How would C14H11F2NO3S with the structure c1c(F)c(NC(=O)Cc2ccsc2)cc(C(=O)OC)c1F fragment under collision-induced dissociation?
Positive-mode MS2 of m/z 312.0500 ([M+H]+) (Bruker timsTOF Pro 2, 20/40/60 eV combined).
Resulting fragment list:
97.0112 73 C5H5S+
101.0204 3
126.0152 10 C6H2F2N+
128.0312 5 C6H4F2N+
152.0147 3 C7H3FNO2+
154.0105 3 C7H2F2NO+
156.0262 6 C7H4F2NO+
182.0053 36 C8H2F2NO2+
186.0365 9 C8H6F2NO2+
188.0521 10 C8H8F2NO2+
280.0242 100 C13H8F2NO2S+
312.0503 7 C14H12F2NO3S+
